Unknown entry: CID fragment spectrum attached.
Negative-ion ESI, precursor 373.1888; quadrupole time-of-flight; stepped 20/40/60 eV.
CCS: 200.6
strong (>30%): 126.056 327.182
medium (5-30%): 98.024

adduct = [M+HCOO]-
formula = C18H24N4O2
smiles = Cc1ccc(C)c(-n2ncc(NC(=O)NC3(CO)CCC3)c2C)c1
name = 1-[1-(2,5-dimethylphenyl)-5-methyl-1H-pyrazol-4-yl]-3-[1-(hydroxymethyl)cyclobutyl]urea
